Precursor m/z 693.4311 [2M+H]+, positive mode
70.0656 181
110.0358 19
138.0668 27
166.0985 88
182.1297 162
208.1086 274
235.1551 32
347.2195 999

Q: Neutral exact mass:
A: 346.2117
Q: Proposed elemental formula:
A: C17H26N6O2
Q: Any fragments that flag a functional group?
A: 70.0656 = pyrrolinium (proline/pyrrolidine immonium)
Q: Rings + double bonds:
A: 8
Q: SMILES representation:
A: c1(NC(=O)N2CCCC2c2noc(C(C)C)n2)cnn(CC(C)C)c1
Q: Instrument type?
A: Bruker timsTOF Pro 2
Q: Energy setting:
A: stepped 20/40/60 eV
Q: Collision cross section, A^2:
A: 278.0
